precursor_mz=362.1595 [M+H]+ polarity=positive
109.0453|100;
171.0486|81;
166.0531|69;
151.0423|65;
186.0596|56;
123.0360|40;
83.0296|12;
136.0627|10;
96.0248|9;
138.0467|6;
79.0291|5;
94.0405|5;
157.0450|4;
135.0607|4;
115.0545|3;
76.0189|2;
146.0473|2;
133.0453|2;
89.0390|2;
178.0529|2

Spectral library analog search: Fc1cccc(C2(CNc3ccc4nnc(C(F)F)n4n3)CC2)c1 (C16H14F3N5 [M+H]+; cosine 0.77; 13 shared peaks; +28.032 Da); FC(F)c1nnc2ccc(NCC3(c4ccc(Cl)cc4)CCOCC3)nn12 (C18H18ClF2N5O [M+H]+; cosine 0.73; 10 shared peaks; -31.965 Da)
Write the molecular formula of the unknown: C18H18F3N5
Key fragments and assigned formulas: 186.0596 C6H6F2N5+; 171.0486 C6H5F2N4+; 166.0531 C6H5FN5+; 151.0423 C6H4FN4+; 109.0453 C7H6F+
Resolved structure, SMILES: c1cc(F)ccc1C1(CNc2ccc3nnc(C(F)F)n3n2)CCCC1
Which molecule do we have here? 3-(difluoromethyl)-N-{[1-(4-fluorophenyl)cyclopentyl]methyl}-[1,2,4]triazolo[4,3-b]pyridazin-6-amine
MS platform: Bruker timsTOF Pro 2
Which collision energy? 60 eV
CCS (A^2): 181.9
